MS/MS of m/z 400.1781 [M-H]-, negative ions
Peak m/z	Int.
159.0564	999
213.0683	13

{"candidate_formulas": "C23H23N5O2 (+0.5 ppm), C12H28FN7O5S (-0.7 ppm), C15H30ClF2N5OS (+6.5 ppm); 82 CHNOPSFCl formulas within 10 ppm", "formula": "C23H23N5O2", "smiles": "Cc1cccc2c(=O)n(CCC(=O)Nc3ccc4nc(N(C)C)ccc4c3)cnc12", "instrument": "Bruker timsTOF Pro 2", "collision_energy": "40 eV", "ccs": "209.4"}
